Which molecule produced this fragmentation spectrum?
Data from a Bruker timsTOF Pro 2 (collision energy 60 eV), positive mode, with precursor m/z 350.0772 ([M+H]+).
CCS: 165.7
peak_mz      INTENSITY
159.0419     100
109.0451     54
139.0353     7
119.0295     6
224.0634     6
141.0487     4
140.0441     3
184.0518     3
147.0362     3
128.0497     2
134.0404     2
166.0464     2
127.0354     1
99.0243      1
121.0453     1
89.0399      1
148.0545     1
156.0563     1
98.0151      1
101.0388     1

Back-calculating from [M+H]+, 350.0772 - 1.0073 yields a neutral mass of 349.0699 Da.
Filtering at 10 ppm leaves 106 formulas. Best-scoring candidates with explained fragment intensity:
C16H13F2N3O2S +0.8 ppm, 100%
C9H13F2N9S2 -1.2 ppm, 100%
C13H14F3N3O3S -2.5 ppm, 100%
C15H12FN3O6 -3.1 ppm, 100%
C13H11F4N3O4 +3.9 ppm, 100%
Product-ion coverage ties C13H14F3N3O3S with C9H13F2N9S2; formula assigned as C13H14F3N3O3S (-2.5 ppm, RDBE 7).
Explained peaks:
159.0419 C8H6F3+, loss of C5H9N3O3S
139.0353 C8H5F2+, loss of C5H10FN3O3S
119.0295 C8H4F+, loss of C5H11F2N3O3S
109.0451 C7H6F+, loss of C6H9F2N3O3S
Annotation: CCCn1c(O)nnc1S(=O)(=O)Cc1cccc(C(F)(F)F)c1, C13H14F3N3O3S
